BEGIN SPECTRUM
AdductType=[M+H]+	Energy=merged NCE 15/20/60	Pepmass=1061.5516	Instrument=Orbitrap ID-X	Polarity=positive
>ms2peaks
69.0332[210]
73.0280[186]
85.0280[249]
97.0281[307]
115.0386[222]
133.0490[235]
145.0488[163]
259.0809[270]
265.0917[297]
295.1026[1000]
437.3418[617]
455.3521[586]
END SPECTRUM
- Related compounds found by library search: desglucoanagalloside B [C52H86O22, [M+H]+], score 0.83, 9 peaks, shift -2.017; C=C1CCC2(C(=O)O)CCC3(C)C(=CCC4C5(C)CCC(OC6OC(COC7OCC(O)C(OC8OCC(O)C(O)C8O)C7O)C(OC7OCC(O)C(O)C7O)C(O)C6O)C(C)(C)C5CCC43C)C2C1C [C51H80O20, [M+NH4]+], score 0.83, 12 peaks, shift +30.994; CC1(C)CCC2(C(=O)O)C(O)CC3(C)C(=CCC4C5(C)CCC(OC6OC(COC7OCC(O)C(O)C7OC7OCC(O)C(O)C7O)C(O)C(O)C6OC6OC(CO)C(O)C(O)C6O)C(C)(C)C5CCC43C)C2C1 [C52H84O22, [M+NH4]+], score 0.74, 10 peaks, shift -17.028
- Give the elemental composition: C52H84O22
- Major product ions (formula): 455.3521 C30H47O3+; 437.3418 C30H45O2+; 295.1026 C11H19O9+; 265.0917 C10H17O8+; 97.0281 C5H5O2+
- What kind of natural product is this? Terpenoids; Triterpenoids; Oleanane triterpenoids
- Compound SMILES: CC1(C=O)CCC23COC4(CCC5C6(C)CCC(OC7OCC(OC8OC(CO)C(O)C(O)C8OC8OCC(O)C(O)C8O)C(O)C7OC7OC(CO)C(O)C(O)C7O)C(C)(C)C6CCC5(C)C4(C)CC2O)C3C1
- Compound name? Ardisiacrispin A
- Where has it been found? Cyclamen coum, Ardisia crenata, Cyclamen repandum and 17 more
